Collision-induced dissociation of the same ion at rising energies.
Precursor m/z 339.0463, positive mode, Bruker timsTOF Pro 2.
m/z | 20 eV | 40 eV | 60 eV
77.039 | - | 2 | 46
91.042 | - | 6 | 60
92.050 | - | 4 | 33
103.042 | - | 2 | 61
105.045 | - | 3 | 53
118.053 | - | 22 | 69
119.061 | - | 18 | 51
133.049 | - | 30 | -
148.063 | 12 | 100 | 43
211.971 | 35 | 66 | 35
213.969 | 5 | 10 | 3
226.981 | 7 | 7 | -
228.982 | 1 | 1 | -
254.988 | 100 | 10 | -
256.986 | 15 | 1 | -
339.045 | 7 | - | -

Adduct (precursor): [M+H]+. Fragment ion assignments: 254.988 C8H8BrN4O+; 77.039 C6H5+. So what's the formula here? C13H15BrN4O2. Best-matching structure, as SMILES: c1(OC)ccc(Br)c(-c2nnn(CC3(O)CCC3)n2)c1.
